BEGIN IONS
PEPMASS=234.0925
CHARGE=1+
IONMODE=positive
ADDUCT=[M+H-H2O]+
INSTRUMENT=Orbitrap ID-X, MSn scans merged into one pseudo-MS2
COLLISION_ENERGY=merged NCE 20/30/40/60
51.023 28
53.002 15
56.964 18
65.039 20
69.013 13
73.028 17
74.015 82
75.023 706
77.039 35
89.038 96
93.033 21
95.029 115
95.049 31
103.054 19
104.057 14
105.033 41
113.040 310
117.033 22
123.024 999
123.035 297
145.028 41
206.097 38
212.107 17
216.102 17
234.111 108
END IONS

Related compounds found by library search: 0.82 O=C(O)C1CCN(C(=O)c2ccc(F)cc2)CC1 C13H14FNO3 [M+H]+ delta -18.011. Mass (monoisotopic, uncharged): 251.0958. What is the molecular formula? C13H14FNO3. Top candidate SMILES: O=C(O)C1CCCN(C(=O)c2ccccc2F)C1.
